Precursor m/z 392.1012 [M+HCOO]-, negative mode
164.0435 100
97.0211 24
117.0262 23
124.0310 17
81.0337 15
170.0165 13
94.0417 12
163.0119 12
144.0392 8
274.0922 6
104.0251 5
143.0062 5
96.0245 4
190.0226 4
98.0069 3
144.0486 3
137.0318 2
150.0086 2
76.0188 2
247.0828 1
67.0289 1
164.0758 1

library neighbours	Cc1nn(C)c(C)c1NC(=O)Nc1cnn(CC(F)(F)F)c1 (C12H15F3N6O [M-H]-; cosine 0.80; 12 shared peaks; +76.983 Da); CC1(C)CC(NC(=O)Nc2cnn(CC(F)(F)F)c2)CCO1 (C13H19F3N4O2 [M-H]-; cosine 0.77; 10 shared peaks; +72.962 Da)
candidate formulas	C13H16F3N5OS (+0.7 ppm), C11H19ClN7O2P (+1.0 ppm), C10H23ClN3O6P (+4.9 ppm), C18H16ClF2N3 (+8.4 ppm), C10H21NO12 (-9.7 ppm); 79 CHNOPSFCl formulas within 10 ppm
formula	C13H16F3N5OS
fragments	164.0435 C5H5F3N3-, 124.0310 C5H3FN3-, 104.0251 C5H2N3-, 98.0069 C4H4NS-
smiles	Cc1cnc(C(C)(C)NC(=O)Nc2cnn(CC(F)(F)F)c2)s1
name	3-[2-(5-methyl-1,3-thiazol-2-yl)propan-2-yl]-1-[1-(2,2,2-trifluoroethyl)-1H-pyrazol-4-yl]urea
instrument	Bruker timsTOF Pro 2
collision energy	40 eV
ccs	191.7
